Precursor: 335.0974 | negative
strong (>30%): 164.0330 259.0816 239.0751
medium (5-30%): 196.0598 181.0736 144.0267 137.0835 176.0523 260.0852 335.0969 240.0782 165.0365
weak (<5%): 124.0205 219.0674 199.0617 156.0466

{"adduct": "[M-H]-", "candidate_formulas": "C12H15F3N4O4 (+0.4 ppm), C10H20F4N4S2 (-5.6 ppm), C10H12F4N8O (-7.0 ppm), C18H13FN4O2 (+7.2 ppm); 82 CHNOPSFCl formulas within 10 ppm", "formula": "C12H15F3N4O4", "smiles": "COC(CC(=O)N1Cc2nnc(C)n2CC1C(=O)O)C(F)(F)F", "instrument": "Bruker timsTOF Pro 2", "collision_energy": "20 eV", "ccs": "169.7"}
